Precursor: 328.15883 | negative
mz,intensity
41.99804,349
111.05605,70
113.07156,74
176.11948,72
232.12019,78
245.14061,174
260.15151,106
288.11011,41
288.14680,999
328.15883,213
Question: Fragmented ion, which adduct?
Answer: [M-H]-
Question: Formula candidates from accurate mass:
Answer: C14H21F2N5O2 (-0.7 ppm), C19H24ClN3 (+0.7 ppm), C9H27N7O2S2 (-2.0 ppm), C15H25FN3O2P (-2.2 ppm); 18 CHNOPSFCl formulas within 5 ppm
Question: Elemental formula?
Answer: C14H21F2N5O2
Question: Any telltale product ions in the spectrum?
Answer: 41.99804 = cyanate
Question: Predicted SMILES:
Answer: CC(C)Cn1ncc(NC(=O)N2CCNC(=O)C2C)c1C(F)F
Question: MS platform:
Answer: Orbitrap ID-X
Question: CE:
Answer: 30% (normalized)
